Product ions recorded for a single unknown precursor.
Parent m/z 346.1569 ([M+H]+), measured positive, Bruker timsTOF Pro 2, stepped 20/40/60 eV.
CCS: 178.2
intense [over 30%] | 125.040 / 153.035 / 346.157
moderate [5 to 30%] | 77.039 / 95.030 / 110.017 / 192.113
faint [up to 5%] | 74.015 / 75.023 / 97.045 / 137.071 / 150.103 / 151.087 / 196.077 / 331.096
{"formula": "C18H20FN3O3", "name": "1-(4-fluoro-3-methoxybenzoyl)-4-(5-methoxypyridin-2-yl)piperazine", "smiles": "COc1ccc(N2CCN(C(=O)c3ccc(F)c(OC)c3)CC2)nc1"}
